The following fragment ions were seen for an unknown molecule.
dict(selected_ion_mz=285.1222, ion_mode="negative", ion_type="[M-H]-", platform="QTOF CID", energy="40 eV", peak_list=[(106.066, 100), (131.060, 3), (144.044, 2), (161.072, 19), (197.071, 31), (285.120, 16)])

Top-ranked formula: C14H17F3N2O. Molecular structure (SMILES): C1(CNC(=O)c2[nH]ccc2C2CC2)(C(F)(F)F)CCC1.
